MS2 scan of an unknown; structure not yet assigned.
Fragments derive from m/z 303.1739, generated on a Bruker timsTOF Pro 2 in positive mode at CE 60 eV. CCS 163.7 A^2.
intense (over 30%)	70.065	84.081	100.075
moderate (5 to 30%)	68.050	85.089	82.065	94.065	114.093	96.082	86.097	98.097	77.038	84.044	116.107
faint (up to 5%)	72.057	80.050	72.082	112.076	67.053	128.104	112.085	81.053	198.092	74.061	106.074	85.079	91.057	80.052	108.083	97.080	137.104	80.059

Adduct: [M+H]+
Formula: C14H26N2O3S
Smiles: CC1CN(S(=O)(=O)N(CC2CC2)CC2CC2)C(C)CO1
